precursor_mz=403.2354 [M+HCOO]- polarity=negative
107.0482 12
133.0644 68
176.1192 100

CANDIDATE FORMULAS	C20H30N4O2 (+0.9 ppm), C13H30N10S (-1.0 ppm), C18H35N2O3P (-3.7 ppm), C10H31FN10OS (-4.2 ppm); 24 CHNOPSFCl formulas within 10 ppm
FORMULA	C20H30N4O2
PRECURSOR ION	C21H31N4O4-
GROUPS	urea, pyridine, piperidine
SMILES	O=C(NCC1CCOC2(CCC2)C1)Nc1ccc(N2CCCCC2)nc1
INSTRUMENT	Bruker timsTOF Pro 2
COLLISION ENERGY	60 eV
CCS	223.1
